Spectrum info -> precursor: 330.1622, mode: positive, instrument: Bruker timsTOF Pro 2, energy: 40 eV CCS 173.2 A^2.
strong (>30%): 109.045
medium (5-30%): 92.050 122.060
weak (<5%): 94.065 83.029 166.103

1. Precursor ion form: [M+H]+
2. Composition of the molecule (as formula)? C18H20FN3O2
3. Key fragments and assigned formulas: 122.060 C7H8NO+; 109.045 C7H6F+; 92.050 C6H6N+
4. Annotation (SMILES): c1(CN(C(=O)NCc2cccnc2OC)C2CC2)ccccc1F
